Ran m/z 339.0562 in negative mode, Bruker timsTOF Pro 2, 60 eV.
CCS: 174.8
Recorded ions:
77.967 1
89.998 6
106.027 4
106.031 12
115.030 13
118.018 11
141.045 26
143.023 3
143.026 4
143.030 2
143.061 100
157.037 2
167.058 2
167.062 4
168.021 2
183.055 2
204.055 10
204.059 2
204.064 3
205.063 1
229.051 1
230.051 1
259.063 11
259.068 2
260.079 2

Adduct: [M-H]-
Formula: C16H12N4O3S
Smiles: Cc1noc2ncc(S(=O)(=O)Nc3cccc4cccnc34)cc12
